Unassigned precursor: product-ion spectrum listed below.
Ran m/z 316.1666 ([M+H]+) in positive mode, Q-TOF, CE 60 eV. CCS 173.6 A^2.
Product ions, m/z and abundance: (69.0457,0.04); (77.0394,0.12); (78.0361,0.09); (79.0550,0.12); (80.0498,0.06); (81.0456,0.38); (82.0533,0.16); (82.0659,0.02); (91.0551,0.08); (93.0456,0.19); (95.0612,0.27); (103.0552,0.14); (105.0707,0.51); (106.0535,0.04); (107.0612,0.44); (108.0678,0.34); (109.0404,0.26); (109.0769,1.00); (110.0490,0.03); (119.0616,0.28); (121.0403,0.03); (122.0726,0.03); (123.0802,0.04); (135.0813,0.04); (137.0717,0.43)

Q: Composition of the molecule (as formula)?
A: C17H21N3O3
Q: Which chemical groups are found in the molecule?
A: amide, benzene ring, imidazole
Q: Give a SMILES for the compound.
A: Cc1ccc(OCC(=O)NC2(c3ncc[nH]3)CCOC2)cc1C
